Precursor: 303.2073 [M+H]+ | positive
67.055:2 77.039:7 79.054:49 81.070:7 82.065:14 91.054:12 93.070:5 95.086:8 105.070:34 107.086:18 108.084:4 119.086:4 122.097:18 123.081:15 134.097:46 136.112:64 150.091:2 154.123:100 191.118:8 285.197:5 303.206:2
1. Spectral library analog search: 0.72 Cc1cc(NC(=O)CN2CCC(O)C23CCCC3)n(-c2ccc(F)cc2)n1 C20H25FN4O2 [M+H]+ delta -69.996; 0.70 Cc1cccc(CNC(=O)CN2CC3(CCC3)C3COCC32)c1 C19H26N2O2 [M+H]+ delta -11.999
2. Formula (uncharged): C18H26N2O2
3. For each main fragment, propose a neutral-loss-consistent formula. 154.123 C9H16NO+; 136.112 C9H14N+; 79.054 C6H7+
4. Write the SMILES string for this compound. Cc1ccc(NC(=O)CN2CC3CCC2(CO)CC3)c(C)c1
5. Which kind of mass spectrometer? Bruker timsTOF Pro 2
6. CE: 40 eV
7. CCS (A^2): 174.6
